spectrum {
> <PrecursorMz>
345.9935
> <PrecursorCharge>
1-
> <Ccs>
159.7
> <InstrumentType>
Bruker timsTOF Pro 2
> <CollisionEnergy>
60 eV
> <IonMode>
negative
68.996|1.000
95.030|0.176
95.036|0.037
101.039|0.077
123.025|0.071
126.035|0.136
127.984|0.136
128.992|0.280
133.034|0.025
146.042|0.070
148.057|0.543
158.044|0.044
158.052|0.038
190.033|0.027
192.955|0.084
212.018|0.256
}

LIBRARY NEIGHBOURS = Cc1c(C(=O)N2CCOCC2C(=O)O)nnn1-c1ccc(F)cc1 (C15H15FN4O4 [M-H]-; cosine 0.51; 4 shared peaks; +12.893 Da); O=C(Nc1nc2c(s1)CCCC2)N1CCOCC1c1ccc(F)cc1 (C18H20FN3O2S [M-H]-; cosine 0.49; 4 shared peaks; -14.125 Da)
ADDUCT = [M-H]-
CANDIDATE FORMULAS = C11H10ClF4NO3S (+0.5 ppm), C20H4F3NS (-2.5 ppm), C12H3ClF5N5 (+3.1 ppm), C15H8ClFN3O2P (-5.5 ppm), C10H12Cl2FNO7 (+9.5 ppm); 111 CHNOPSFCl formulas within 10 ppm
FORMULA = C11H10ClF4NO3S
RDBE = 5
GROUPS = sulfonamide; benzene ring; trifluoromethyl; aryl fluoride; aryl chloride
SMILES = O=S(=O)(NC1(C(F)(F)F)CCOC1)c1ccc(F)cc1Cl
